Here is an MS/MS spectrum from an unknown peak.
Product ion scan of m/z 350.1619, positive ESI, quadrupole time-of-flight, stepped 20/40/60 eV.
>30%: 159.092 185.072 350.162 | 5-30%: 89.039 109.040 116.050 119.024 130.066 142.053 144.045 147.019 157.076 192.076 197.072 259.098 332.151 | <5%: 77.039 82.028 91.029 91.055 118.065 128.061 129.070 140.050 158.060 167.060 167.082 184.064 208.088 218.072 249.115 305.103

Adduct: [M+H]+
Formula: C19H19N5O2
Smiles: O=C(c1cccc(NC(=O)c2cc(C)n(-c3ccccc3)n2)n1)N(C)C
